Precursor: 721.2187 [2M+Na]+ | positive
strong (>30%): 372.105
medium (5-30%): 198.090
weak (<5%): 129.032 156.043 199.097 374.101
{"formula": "C18H20FNO3S", "rdbe": "9", "smiles": "COc1ccc(C2CCCN2S(=O)(=O)Cc2ccc(F)cc2)cc1", "instrument": "Bruker timsTOF Pro 2", "collision_energy": "60 eV", "ccs": "244.9"}
